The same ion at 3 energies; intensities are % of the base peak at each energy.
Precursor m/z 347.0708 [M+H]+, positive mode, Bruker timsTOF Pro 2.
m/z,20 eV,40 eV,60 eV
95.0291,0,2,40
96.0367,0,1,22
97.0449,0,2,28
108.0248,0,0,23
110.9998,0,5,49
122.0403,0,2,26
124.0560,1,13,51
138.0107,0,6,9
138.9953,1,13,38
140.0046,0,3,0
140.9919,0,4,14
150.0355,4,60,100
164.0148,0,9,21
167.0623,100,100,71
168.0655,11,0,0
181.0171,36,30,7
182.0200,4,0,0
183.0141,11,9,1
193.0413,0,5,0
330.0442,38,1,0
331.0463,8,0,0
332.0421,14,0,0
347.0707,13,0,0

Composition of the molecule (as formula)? C16H12ClFN4O2
Putative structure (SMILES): NC(=O)c1ccc(NCc2nnc(-c3cccc(Cl)c3)o2)cc1F
